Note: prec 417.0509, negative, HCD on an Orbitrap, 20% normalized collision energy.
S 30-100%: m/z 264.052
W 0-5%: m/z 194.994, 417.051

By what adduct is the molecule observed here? [M-H]-. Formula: C17H15Cl2F3N4O. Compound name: 4-[3-CHLORO-5-(TRIFLUOROMETHYL)PYRIDIN-2-YL]-N-(3-CHLOROPHENYL)PIPERAZINE-1-CARBOXAMIDE. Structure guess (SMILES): O=C(Nc1cccc(Cl)c1)N1CCN(c2ncc(C(F)(F)F)cc2Cl)CC1.
